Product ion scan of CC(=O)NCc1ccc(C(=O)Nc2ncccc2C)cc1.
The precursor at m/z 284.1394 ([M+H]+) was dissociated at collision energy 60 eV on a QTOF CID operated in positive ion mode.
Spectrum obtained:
large (> 30 %):
77.039 / 79.054 / 89.039 / 106.066
medium (5–30 %):
92.050 / 105.034 / 116.050 / 134.061
small (≤ 5 %):
65.038 / 91.054 / 107.049 / 148.076 / 176.071
CCS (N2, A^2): 171.1
